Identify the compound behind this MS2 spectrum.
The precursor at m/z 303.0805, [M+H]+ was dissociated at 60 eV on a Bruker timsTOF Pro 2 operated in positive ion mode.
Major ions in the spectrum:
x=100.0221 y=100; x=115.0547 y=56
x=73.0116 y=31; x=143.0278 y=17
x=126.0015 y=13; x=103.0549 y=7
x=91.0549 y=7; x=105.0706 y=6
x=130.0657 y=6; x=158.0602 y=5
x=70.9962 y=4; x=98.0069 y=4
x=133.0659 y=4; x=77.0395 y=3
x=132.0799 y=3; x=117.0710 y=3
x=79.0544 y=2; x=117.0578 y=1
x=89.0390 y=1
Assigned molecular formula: C15H14N2O3S
Canonical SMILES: Cc1ncsc1C(=O)NC1(C(=O)O)CCc2ccccc21
